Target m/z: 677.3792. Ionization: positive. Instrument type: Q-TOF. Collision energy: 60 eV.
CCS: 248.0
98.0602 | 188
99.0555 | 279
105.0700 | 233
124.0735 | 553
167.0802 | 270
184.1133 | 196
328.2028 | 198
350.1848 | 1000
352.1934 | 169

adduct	[2M+Na]+
formula	C19H25N3O2
fragments	350.1848 C19H25N3NaO2+; 105.0700 C8H9+; 99.0555 C4H7N2O+; 98.0602 C5H8NO+
smiles	O=C(NC(CC1CC1)c1ccccc1)N1CC(N2CCCC2=O)C1
